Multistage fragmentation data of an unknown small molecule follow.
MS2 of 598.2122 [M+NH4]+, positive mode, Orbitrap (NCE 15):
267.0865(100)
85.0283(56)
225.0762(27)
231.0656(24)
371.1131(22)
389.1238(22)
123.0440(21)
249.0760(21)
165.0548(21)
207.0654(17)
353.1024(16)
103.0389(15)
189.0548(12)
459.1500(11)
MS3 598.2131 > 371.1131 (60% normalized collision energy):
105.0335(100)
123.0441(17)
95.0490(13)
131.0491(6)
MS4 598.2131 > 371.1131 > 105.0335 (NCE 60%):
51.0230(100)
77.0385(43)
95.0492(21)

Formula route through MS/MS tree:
C27H36NO14+ -(C7H17NO7)-> C20H19O7+ -(C13H14O6)-> C7H5O+
Q: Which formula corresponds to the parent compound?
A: C27H32O14
Q: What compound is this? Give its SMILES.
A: O=C(OCC1OC(Oc2ccc(O)cc2COC(=O)C2(O)C(O)CCC(O)C2O)C(O)C(O)C1O)c1ccccc1
